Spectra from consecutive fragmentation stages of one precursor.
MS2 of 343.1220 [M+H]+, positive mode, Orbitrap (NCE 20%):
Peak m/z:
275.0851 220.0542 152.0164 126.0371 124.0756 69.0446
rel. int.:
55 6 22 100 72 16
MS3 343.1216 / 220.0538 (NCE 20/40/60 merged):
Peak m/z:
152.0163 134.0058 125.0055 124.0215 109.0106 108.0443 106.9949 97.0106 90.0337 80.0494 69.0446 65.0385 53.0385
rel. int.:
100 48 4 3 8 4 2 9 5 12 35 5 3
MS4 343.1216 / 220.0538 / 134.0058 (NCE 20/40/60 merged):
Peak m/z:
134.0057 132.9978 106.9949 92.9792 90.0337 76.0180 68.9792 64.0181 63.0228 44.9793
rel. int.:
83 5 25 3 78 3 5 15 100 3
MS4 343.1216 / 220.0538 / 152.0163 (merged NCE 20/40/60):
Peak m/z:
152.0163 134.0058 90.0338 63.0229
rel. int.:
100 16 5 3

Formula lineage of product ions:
C17H19N4O2S+, minus C7H9NO gives C10H10N3OS+, minus C3H6N2O gives C7H4NS+
C17H19N4O2S+, minus C7H9NO gives C10H10N3OS+, minus C3H4N2 gives C7H6NOS+
formula	C17H18N4O2S
smiles	COc1ccccc1NC(=O)NCC(c1cccs1)n1cccn1
